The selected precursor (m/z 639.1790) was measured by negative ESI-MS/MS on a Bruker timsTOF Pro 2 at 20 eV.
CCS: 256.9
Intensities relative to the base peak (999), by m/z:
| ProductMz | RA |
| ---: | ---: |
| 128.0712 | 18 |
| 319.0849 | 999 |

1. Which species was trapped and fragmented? [2M-H]-
2. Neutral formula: C16H17ClN2O3
3. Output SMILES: O=C(O)CC1CCCN1Cc1cc(-c2ccc(Cl)cc2)no1
